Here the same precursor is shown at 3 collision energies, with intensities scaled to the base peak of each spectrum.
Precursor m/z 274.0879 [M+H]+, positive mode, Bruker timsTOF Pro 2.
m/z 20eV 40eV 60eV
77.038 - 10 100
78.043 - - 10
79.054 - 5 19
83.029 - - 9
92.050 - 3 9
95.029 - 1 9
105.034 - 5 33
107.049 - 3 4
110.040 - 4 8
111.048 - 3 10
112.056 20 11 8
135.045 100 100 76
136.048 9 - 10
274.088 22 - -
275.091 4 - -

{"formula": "C15H12FNO3", "smiles": "O=C(Cc1ccc2c(c1)OCO2)Nc1ccccc1F", "name": "2-(1,3-dioxaindan-5-yl)-N-(2-fluorophenyl)acetamide"}
